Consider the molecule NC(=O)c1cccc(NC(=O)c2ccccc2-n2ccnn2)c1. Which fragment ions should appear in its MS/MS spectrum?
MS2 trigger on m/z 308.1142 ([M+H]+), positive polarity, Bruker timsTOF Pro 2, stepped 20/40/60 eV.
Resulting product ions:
Mz = 291.088 intensity = 166 label = C16H11N4O2+; Mz = 280.108 intensity = 129; Mz = 263.082 intensity = 105; Mz = 235.087 intensity = 127; Mz = 206.085 intensity = 54; Mz = 172.051 intensity = 302 label = C9H6N3O+; Mz = 166.066 intensity = 55 label = C12H8N+; Mz = 161.072 intensity = 41; Mz = 144.045 intensity = 671; Mz = 140.051 intensity = 39; Mz = 120.045 intensity = 70 label = C7H6NO+; Mz = 118.065 intensity = 83; Mz = 116.050 intensity = 1000; Mz = 104.026 intensity = 61; Mz = 92.050 intensity = 64 label = C6H6N+; Mz = 89.039 intensity = 316 label = C7H5+; Mz = 76.031 intensity = 39 label = C6H4+
